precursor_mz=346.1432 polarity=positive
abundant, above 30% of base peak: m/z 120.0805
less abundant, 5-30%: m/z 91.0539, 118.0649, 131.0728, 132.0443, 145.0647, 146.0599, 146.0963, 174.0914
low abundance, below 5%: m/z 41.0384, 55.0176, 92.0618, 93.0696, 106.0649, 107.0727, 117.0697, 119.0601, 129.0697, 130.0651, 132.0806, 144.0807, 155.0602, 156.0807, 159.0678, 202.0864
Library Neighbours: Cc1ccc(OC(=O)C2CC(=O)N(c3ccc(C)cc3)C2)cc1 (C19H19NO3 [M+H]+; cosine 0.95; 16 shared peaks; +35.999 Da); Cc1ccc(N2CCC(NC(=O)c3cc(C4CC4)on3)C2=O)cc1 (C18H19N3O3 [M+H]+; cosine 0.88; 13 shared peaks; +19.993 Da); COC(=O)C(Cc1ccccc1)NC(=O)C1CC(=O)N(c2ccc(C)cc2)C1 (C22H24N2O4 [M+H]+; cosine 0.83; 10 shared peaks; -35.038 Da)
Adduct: [M+H]+
Neutral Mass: 345.1365
Candidate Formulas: C22H19NO3 (-1.7 ppm), C11H21F2N3O7 (+3.4 ppm), C15H25ClN3O2P (-4.0 ppm); 32 CHNOPSFCl formulas within 5 ppm
Formula: C22H19NO3
Precursor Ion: C22H20NO3+
Fragments: 174.0914 C11H12NO+, 146.0963 C10H12N+, 120.0805 C8H10N+
Name: naphthalen-1-yl 1-(4-methylphenyl)-5-oxopyrrolidine-3-carboxylate
Smiles: C1(C(=O)Oc2cccc3ccccc23)CC(=O)N(c2ccc(C)cc2)C1
Instrument: Orbitrap ID-X
Collision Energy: NCE 60
